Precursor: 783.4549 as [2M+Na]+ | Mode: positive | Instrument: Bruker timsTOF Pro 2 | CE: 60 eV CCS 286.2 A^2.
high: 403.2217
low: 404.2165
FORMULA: C21H28N6O
PRECURSOR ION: C42H56N12NaO2+
